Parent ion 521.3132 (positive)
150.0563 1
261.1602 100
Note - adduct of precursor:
[2M+H]+
Suggest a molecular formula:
C15H20N2O2
Which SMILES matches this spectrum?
Cc1cc(C)c(C(=O)N2CC3CCCC3C2)c(=O)[nH]1
Instrument:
Bruker timsTOF Pro 2
Which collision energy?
20 eV
Collision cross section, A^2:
282.9
